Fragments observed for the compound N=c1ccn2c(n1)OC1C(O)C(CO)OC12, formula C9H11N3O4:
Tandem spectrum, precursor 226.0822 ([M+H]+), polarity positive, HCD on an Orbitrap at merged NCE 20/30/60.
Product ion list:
strong (>30%): 178.0611 [C8H8N3O2+] 226.0822 [C9H12N3O4+]
medium (5-30%): 135.0553 [C7H7N2O+] 80.0494 107.0603 112.0505 [C4H6N3O+]
weak (<5%): 162.0662 [C8H8N3O+] 69.0446
